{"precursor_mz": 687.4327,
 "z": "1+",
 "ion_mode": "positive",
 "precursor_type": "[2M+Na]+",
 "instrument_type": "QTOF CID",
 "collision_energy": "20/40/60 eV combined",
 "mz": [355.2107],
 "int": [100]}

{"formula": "C18H28N4O2", "precursor_ion": "C36H56N8NaO4+"}
